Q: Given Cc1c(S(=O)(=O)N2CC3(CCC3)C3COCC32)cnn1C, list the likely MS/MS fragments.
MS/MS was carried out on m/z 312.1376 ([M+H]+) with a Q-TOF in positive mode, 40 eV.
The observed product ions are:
159.0229;100
124.0764;3 C7H10NO+
122.0975;10 C8H12N+
113.0717;5
111.0566;12
96.0692;9 C5H8N2+
95.0861;10 C7H11+
95.0613;6 C5H7N2+
94.0662;7 C6H8N+
93.0701;3 C7H9+
79.0550;4 C6H7+
CCS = 172.6
